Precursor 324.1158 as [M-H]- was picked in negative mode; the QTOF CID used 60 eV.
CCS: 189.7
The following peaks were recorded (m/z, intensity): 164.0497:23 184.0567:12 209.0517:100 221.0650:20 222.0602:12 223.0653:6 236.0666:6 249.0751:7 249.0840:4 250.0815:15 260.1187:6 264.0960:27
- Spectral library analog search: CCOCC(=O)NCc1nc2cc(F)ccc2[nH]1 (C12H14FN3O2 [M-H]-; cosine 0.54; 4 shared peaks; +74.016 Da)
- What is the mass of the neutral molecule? 325.1227
- Which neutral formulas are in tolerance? C9H18F2N7O2P (+1.0 ppm), C18H16FN3O2 (+1.3 ppm), C16H21FNO3P (-3.8 ppm), C21H15N3O (+4.8 ppm); 45 CHNOPSFCl formulas within 10 ppm
- Neutral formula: C18H16FN3O2
- Major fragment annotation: 264.0960 C16H11FN3-, 260.1187 C17H14N3-, 249.0840 C16H10FN2-, 184.0567 C12H7FN-
- Structure, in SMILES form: CCc1nn(C)cc1C=Cc1cc(C(=O)O)c2ccc(F)cc2n1
